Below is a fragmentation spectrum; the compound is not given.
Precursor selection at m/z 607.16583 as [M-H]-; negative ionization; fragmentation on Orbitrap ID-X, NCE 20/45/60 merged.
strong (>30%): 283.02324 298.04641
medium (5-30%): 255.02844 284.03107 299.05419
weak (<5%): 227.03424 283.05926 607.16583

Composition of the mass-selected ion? C28H31O15-
Write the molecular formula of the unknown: C28H32O15
RDBE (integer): 13
functional_groups: phenol, alcohol, methoxy, glycoside, benzene ring
What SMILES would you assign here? COc1ccc(-c2oc3cc(OC4OC(C)C(O)C(O)C4O)cc(O)c3c(=O)c2OC2OC(CO)C(O)C(O)C2O)cc1
Organisms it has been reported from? Asplenium bulbiferum
